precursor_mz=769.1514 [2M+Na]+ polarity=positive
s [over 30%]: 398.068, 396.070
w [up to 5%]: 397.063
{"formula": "C16H15ClF3N3O2", "precursor_ion": "C32H30Cl2F6N6NaO4+", "instrument": "Bruker timsTOF Pro 2", "collision_energy": "20 eV", "ccs": "255.8"}
